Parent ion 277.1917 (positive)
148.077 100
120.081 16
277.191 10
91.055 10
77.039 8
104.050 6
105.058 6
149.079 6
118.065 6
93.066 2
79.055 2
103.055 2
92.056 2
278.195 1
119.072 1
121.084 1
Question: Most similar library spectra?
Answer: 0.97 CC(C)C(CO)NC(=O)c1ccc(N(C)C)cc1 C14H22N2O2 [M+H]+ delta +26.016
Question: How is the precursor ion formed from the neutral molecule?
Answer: [M+H]+
Question: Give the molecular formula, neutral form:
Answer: C16H24N2O2
Question: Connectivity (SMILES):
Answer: CC(C)OC1CC(NC(=O)c2ccccc2N(C)C)C1
Question: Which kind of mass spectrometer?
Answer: Bruker timsTOF Pro 2
Question: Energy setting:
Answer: stepped 20/40/60 eV
Question: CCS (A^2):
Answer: 171.2
